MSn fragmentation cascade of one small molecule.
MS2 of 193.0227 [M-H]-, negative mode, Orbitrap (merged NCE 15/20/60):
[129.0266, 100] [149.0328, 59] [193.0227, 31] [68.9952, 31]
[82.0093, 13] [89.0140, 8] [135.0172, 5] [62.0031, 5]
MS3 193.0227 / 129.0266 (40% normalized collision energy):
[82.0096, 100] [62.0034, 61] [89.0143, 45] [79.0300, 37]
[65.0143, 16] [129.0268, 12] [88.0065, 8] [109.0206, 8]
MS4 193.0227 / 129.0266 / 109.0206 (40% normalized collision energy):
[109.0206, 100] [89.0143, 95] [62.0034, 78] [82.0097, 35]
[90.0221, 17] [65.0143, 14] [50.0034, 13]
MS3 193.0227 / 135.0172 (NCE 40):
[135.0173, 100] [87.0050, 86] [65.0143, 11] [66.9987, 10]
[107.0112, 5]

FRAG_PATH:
C6H4F3N2O2-, minus CHFO2 gives C5H3F2N2-, minus FH gives C5H2FN2-
C6H4F3N2O2-, minus C2H2O2 gives C4H2F3N2-
Q: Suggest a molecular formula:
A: C6H5F3N2O2
Q: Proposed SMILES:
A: O=C(O)Cn1ccc(C(F)(F)F)n1
